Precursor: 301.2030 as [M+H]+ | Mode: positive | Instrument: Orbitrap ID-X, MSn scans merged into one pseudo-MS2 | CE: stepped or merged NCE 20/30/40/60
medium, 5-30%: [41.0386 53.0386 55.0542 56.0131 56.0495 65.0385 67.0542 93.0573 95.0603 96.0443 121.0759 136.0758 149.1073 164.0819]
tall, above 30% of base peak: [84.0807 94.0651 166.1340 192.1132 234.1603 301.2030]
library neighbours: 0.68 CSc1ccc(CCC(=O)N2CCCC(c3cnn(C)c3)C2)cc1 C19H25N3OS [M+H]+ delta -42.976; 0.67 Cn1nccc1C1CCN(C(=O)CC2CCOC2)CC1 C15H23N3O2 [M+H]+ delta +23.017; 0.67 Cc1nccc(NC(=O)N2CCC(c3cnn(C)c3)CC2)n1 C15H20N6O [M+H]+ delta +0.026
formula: C17H24N4O
precursor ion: C17H25N4O+
fragments: 166.1340 C9H16N3+; 94.0651 C6H8N+; 84.0807 C5H10N+
groups: amide, piperidine, pyrazole
smiles: CC(CC(=O)N1CCC(c2ccnn2C)CC1)n1cccc1
